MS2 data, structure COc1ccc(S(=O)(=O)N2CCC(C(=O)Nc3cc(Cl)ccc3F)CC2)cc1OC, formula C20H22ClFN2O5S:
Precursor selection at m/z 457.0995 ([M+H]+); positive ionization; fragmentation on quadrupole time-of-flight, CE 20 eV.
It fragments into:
**above 30% of base peak** 284.096 [C13H18NO4S+] 312.091 [C14H18NO5S+]
**5-30%** 201.023 230.049 239.076 457.101 [C20H23ClFN2O5S+]
**below 5%** 137.060 196.033 [C10H8ClFN+]
